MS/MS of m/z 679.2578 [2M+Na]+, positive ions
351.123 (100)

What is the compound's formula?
C17H17FN4O2
MS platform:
Bruker timsTOF Pro 2
CE:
40 eV
CCS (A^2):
241.6
